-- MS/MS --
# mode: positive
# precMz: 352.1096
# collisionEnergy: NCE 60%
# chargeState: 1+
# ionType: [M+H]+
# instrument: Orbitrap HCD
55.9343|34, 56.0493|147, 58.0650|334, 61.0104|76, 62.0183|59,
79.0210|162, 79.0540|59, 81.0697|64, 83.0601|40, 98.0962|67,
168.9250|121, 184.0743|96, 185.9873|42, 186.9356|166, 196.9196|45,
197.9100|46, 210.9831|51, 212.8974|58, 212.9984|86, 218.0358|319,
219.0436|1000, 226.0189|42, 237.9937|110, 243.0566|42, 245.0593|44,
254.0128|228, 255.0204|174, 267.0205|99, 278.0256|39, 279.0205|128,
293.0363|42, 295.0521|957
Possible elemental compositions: C12H19F5NO3P (+0.1 ppm), C12H22N3O5PS (+1.6 ppm), C16H19Cl2N5 (+1.6 ppm), C10H21Cl2F2N5O2 (-4.9 ppm); 50 CHNOPSFCl formulas within 5 ppm. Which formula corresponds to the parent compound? C16H19Cl2N5. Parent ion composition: C16H20Cl2N5+. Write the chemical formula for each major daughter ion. 295.0521 C13H13Cl2N4+; 219.0436 C10H8ClN4+; 58.0650 C3H8N+. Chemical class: Pyrimidines and pyrimidine derivatives. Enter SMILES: CC1CN(c2ncc(-c3cccc(Cl)c3Cl)c(N)n2)CC(C)N1.
